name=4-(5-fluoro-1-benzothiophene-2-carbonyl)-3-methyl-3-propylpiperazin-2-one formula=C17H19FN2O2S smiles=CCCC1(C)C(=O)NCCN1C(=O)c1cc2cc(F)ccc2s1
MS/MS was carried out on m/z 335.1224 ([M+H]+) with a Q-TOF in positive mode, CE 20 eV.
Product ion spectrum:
86.0969 50 (C5H12N+), 97.0650 35 (C6H9O+), 178.9969 100 (C9H4FOS+), 195.0755 75, 221.0550 29 (C11H10FN2S+), 222.0390 691 (C11H9FNOS+), 264.0860 49 (C14H15FNOS+), 307.1281 1000 (C16H20FN2OS+), 335.1234 162 (C17H20FN2O2S+)
